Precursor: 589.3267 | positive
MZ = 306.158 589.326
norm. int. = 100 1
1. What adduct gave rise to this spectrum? [2M+Na]+
2. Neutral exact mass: 283.1685
3. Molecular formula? C17H21N3O
4. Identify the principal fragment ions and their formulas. 306.158 C17H21N3NaO+
5. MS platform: Bruker timsTOF Pro 2
6. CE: 20 eV
7. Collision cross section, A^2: 257.3
